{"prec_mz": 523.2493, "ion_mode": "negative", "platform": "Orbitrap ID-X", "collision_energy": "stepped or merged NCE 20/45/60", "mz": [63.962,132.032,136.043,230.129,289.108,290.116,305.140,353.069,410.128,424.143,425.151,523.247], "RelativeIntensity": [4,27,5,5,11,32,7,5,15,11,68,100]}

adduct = [M-H]-
formula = C27H36N6O3S
fragments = 410.128 C20H20N5O3S-, 136.043 C4H10NO2S-, 63.962 O2S-
class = Benzenoids > Benzene and substituted derivatives > Benzenesulfonamides
smiles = C(C)(C)(C)NS(=O)(=O)c1cccc(Nc2nc(Nc3ccc(OCCN4CCCC4)cc3)ncc2C)c1
name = Fedratinib
